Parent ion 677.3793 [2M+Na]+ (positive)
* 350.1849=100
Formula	C19H25N3O2
Fragments	350.1849 C19H25N3NaO2+
Instrument	Bruker timsTOF Pro 2
Collision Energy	stepped 20/40/60 eV
Ccs	256.4
